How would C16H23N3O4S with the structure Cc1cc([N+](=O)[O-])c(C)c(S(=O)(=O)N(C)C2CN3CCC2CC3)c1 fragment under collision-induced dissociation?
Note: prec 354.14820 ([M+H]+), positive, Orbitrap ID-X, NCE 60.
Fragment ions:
58.06489 30
68.04917 100
70.06482 80
71.07264 53
82.06480 30
83.06012 22
83.07261 80
84.08044 87
96.08044 78
97.08827 19
98.09609 20
108.08047 22
110.09611 40
125.10698 74
139.12269 37
140.13053 32
